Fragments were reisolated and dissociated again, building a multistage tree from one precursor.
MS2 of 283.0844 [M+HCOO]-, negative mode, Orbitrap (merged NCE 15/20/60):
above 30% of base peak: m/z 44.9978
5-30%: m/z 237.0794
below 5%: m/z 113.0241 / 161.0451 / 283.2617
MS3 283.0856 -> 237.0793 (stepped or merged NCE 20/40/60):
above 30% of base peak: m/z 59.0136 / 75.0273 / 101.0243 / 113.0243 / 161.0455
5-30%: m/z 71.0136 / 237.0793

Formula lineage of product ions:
C10H19O7S- -(CH2O2)-> C9H17O5S-
Formula: C9H18O5S
Class: Organic oxygen compounds > Organooxygen compounds > Carbohydrates and carbohydrate conjugates
Smiles: CC(C)SC1OC(CO)C(O)C(O)C1O
Name: IPTG
